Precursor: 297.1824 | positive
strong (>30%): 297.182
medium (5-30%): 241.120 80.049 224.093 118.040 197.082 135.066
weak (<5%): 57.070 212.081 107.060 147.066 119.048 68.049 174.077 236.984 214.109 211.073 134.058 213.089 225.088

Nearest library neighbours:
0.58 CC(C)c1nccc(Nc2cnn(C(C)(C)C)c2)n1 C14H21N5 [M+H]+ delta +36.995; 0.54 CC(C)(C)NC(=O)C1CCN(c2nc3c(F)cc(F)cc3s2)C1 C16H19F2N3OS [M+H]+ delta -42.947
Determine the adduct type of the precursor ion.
[M+H]+
Formula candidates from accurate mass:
C16H20N6 (+0.6 ppm), C13H29FN2S2 (-1.7 ppm), C13H21FN6O (-3.3 ppm); 10 CHNOPSFCl formulas within 5 ppm
Predicted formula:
C16H20N6
Fragmentation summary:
241.120 C12H13N6+, 224.093 C12H10N5+, 135.066 C6H7N4+, 118.040 C6H4N3+, 57.070 C4H9+
Telltale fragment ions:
57.070 = butyl cation
Please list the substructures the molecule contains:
pyrazole; pyrimidine
Putative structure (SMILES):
CC(C)Cn1ncc(Nc2ncnc3[nH]ccc23)c1C1CC1
Which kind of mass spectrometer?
Orbitrap ID-X
Energy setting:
stepped or merged NCE 20/45/60
